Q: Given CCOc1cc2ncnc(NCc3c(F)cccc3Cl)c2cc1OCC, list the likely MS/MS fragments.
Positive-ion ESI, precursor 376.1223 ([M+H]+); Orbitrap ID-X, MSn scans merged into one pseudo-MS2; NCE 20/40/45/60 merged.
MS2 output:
m/z=56.0130, h=12
m/z=56.0494, h=6
m/z=57.0134, h=20
m/z=81.0134, h=10
m/z=83.0290, h=8
m/z=100.0756, h=22
m/z=102.0912, h=4
m/z=107.0290, h=44, annotation=C7H4F+
m/z=108.0369, h=13, annotation=C7H5F+
m/z=116.9901, h=6
m/z=123.0551, h=7
m/z=143.0057, h=100, annotation=C7H5ClF+
m/z=149.0582, h=7
m/z=171.1128, h=51
m/z=292.0646, h=41, annotation=C14H12ClFN3O+
m/z=319.0518, h=6, annotation=C15H11ClFN3O2+
m/z=320.0595, h=40, annotation=C15H12ClFN3O2+
m/z=332.0594, h=6, annotation=C16H12ClFN3O2+
m/z=348.0906, h=19, annotation=C17H16ClFN3O2+
m/z=376.1222, h=42, annotation=C19H20ClFN3O2+
